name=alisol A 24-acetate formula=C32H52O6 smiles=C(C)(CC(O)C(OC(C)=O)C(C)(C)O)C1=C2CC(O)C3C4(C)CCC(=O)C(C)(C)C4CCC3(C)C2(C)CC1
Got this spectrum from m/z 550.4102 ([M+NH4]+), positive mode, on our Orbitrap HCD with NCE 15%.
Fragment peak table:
S [> 30 %] at m/z 497.3638 / 515.3747 / 205.1590 / 383.2961 / 437.3421.
M [5–30 %] at m/z 219.1748 / 419.3327 / 341.2848.
